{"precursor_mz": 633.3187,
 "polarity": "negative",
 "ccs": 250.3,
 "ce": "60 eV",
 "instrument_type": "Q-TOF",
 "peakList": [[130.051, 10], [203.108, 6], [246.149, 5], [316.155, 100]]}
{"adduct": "[2M-H]-", "formula": "C18H23NO4", "precursor_ion": "C36H45N2O8-", "fragments": "316.155 C18H22NO4-; 246.149 C15H20NO2-; 203.108 C13H15O2-; 130.051 C5H8NO3-", "smiles": "O=C(O)C1CN(C(=O)C2CCC(c3ccccc3)CC2)CCO1"}
